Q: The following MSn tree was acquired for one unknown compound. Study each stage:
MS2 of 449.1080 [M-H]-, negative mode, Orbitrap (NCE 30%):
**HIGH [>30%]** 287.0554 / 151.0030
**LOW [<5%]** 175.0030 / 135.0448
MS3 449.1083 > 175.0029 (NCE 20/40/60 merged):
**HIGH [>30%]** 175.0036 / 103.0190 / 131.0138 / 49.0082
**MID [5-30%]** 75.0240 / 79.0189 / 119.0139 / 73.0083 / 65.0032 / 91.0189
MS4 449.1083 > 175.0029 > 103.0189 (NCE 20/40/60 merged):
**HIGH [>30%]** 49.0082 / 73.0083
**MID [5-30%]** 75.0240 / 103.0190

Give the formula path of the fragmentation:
C21H21O11- -(C12H18O7)-> C9H3O4- -(C2O3)-> C7H3O-
1. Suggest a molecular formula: C21H22O11
2. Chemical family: Flavonoids / Flavonoid glycosides
3. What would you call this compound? Eriodictyol-7-O-glucoside
4. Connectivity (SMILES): O=C1CC(c2ccc(O)c(O)c2)Oc2cc(OC3OC(CO)C(O)C(O)C3O)cc(O)c21
